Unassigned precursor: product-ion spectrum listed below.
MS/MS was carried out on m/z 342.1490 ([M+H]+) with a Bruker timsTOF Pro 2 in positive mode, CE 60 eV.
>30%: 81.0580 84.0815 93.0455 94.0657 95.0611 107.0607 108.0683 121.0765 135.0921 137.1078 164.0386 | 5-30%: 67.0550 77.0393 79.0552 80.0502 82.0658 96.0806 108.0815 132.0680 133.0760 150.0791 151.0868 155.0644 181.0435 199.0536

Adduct [M+H]+ -> M = 342.1490 - 1.0073 = 341.1417 Da
Of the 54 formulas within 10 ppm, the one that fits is C15H23N3O4S (+2.3 ppm, RDBE 6).
Sub-formulas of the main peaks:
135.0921 C8H11N2+, loss of C7H13NO4S
121.0765 C7H9N2+, loss of C8H15NO4S
94.0657 C6H8N+, loss of C9H16N2O4S
93.0455 C5H5N2+, loss of C10H19NO4S
84.0815 C5H10N+, loss of C10H14N2O4S; tetrahydropyridinium (piperidine type)
Annotated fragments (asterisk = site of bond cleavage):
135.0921 *c1c2c(nn1C)CCCC2
121.0765 *c1c2c(nn1*)CCCC2
94.0657 *CC1CCCCN1*
84.0815 *C1CCCCN1*
Identity: 2-{1-[(2-methyl-4,5,6,7-tetrahydro-2H-indazol-3-yl)sulfonyl]piperidin-2-yl}acetic acid, C15H23N3O4S, structure Cn1nc2c(c1S(=O)(=O)N1CCCCC1CC(=O)O)CCCC2.
